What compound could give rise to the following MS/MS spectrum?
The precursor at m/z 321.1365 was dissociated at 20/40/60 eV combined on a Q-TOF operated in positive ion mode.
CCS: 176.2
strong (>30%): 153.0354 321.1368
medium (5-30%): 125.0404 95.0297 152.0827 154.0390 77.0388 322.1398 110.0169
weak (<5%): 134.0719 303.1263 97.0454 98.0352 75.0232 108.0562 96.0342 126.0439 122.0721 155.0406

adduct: [M+H]+
formula: C15H17FN4O3
smiles: c1n[nH]c(C2CCC(CNC(=O)c3ccc(OC)c(F)c3)O2)n1
